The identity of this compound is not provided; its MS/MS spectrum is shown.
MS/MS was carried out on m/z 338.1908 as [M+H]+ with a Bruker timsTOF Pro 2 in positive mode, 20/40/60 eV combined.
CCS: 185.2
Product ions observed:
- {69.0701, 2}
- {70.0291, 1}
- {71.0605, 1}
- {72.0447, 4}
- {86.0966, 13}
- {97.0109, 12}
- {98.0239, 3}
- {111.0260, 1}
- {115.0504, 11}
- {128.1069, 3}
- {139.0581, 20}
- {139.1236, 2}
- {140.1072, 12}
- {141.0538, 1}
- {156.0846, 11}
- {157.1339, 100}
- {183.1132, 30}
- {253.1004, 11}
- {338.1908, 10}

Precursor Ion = C17H28N3O2S+
Fragments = 253.1004 C12H17N2O2S+, 183.1132 C9H15N2O2+, 157.1339 C8H17N2O+, 156.0846 C8H14NS+, 140.1072 C8H14NO+, 139.0581 C8H11S+, 115.0504 C4H7N2O2+, 86.0966 C5H12N+
Formula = C17H27N3O2S
Smiles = CC(C)(CNC(=O)NCCC(=O)NC1CCCC1)c1cccs1
Name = N-cyclopentyl-3-({[2-methyl-2-(thiophen-2-yl)propyl]carbamoyl}amino)propanamide
